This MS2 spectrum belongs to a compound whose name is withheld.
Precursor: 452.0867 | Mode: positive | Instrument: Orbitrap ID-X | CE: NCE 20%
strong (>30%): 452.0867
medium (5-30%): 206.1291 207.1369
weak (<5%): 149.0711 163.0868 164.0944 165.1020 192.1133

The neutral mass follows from [M+H]+ as 452.0867 - 1.0073 = 451.0794 Da.
Of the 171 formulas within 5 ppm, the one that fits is C20H22ClN3O3S2 (+0.7 ppm, RDBE 11).
Here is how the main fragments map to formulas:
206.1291 C11H16N3O+, loss of C9H7ClO2S2
192.1133 C10H14N3O+, loss of C10H9ClO2S2
Chemical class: Diazinanes / Piperazines
These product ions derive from c1(Cl)ccc2sc(S(=O)(=O)Nc3ccc(OC)c(N4CCNCC4)c3)c(C)c2c1, molecular formula C20H22ClN3O3S2.
